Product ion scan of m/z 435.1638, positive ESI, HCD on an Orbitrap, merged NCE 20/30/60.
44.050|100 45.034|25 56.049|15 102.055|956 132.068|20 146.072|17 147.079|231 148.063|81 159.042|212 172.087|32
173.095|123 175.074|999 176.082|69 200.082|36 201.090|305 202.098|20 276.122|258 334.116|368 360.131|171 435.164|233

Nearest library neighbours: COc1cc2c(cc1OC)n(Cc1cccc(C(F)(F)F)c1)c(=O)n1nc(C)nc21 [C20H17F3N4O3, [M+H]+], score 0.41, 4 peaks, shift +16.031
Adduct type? [M+H]+
Monoisotopic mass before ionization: 434.1566
Proposed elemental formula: C21H21F3N4O3
Q: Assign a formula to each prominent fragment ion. 334.116 C17H15F3N3O+, 175.074 C9H9N3O+, 159.042 C8H6F3+, 147.079 C8H9N3+, 102.055 C4H8NO2+
Identify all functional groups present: amide; alcohol; aniline nitrogen; benzene ring; trifluoromethyl
Which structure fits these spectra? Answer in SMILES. Cc1nc2ccc(NCc3cccc(C(F)(F)F)c3)cc2n(CCNC(=O)CO)c1=O
